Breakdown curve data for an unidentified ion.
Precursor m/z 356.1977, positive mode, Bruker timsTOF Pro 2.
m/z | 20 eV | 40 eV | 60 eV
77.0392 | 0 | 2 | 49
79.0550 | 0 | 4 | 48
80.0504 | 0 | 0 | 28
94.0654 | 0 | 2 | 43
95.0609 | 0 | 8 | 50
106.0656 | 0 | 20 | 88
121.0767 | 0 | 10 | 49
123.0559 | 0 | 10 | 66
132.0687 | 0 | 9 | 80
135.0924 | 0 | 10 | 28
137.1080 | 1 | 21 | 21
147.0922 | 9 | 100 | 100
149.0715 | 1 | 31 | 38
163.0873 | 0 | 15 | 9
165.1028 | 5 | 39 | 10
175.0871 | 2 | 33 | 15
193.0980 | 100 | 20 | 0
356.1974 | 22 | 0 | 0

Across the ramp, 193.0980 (C10H13N2O2+) is the base peak at the low end and 147.0922 (C9H11N2+) at the high end.
ADDUCT	[M+H]+
FORMULA	C20H25N3O3
SMILES	CC1CN(C(=O)c2cn(C)nc2C2CCOCC2)Cc2ccccc2O1
